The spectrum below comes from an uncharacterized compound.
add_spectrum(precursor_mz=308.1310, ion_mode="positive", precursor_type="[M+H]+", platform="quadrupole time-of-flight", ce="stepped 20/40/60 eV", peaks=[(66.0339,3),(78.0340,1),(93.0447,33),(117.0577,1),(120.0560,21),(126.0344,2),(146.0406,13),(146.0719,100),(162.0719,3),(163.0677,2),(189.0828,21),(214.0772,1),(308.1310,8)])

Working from [M+H]+: M = 308.1310 - 1.0073 = 307.1237 Da.
Entry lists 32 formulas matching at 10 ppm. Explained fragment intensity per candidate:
C17H14FN5 +1.3 ppm, 99%
C14H15F2N5O -2.4 ppm, 99%
C16H19ClFN3 -4.7 ppm, 99%
C14H18FN5S -9.7 ppm, 99%
Equal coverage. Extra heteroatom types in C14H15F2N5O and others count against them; C17H14FN5 stands (+1.3 ppm, RDBE 13).
Fragment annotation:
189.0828 C11H10FN2+, loss of C6H5N3
146.0719 C8H8N3+, loss of C9H7FN2
146.0406 C9H5FN+, loss of C8H10N4
120.0560 C6H6N3+, loss of C11H9FN2
The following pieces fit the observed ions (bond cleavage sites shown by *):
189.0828 *C(C)Nc1ccc2ccc(F)cc2n1
146.0719 *C(C)c1nnc2ccccn12
146.0406 *c1ccc2ccc(F)cc2n1
120.0560 *c1nnc2ccccn12
ID: CC(Nc1ccc2ccc(F)cc2n1)c1nnc2ccccn12  FORMULA: C17H14FN5
